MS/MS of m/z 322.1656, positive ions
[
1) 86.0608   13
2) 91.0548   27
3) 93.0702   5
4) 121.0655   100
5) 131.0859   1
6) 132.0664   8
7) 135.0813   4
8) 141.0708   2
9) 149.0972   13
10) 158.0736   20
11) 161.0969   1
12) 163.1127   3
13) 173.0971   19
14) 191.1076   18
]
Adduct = [M+H]+
Formula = C17H23NO5
Precursor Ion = C17H24NO5+
Fragments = 158.0736 C11H10O+, 121.0655 C8H9O+, 91.0548 C7H7+
Diagnostic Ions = 91.0548 = benzyl/tropylium
Smiles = COc1ccccc1CC(C)CC(=O)N1CCOCC1C(=O)O
Instrument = Bruker timsTOF Pro 2
Collision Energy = 40 eV
Ccs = 173.3
